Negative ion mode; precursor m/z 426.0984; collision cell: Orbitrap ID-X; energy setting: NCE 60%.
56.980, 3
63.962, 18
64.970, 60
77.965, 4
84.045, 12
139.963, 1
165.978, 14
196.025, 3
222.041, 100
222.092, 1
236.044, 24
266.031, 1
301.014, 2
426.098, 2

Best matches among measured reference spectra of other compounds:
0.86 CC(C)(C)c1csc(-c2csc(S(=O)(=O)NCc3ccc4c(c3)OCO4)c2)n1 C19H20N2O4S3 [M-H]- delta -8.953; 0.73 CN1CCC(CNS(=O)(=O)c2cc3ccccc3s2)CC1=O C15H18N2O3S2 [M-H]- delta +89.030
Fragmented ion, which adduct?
[M-H]-
Monoisotopic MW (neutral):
427.1058
Write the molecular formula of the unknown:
C18H25N3O3S3
Inferred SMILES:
CC(C)(C)c1csc(-c2csc(S(=O)(=O)NCCCN3CCCC3=O)c2)n1
Any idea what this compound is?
4-(4-tert-butyl-1,3-thiazol-2-yl)-N-[3-(2-oxopyrrolidin-1-yl)propyl]thiophene-2-sulfonamide
